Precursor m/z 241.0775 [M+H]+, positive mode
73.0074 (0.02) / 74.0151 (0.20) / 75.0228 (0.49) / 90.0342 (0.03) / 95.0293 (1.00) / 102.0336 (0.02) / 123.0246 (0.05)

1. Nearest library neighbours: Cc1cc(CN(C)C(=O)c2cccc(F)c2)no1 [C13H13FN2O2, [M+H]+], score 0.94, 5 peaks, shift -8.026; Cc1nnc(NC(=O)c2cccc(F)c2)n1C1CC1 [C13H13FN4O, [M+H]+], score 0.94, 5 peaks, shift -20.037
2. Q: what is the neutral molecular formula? C14H9FN2O
3. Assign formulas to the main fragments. 95.0293 C6H4F+, 75.0228 C6H3+, 74.0151 C6H2+
4. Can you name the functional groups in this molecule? amide; nitrile; benzene ring; aryl fluoride
5. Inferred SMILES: N#Cc1cccc(NC(=O)c2cccc(F)c2)c1
6. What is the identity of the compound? N-(3-cyanophenyl)-3-fluorobenzamide
7. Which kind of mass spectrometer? Bruker timsTOF Pro 2
8. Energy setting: 60 eV
9. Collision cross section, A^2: 158.2
